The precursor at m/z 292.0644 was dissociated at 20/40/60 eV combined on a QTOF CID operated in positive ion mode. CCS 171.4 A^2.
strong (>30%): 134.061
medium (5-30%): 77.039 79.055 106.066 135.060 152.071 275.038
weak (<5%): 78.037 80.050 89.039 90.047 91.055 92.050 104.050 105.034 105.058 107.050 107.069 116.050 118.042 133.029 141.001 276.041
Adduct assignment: [M+H]+. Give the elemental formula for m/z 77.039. C6H5+. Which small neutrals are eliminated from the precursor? H3N (ammonia) to 275.038. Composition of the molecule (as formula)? C14H13NO4S. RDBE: 9. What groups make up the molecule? amide, phenol, benzene ring. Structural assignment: NC(=O)c1cccc(CS(=O)(=O)c2ccc(O)cc2)c1.
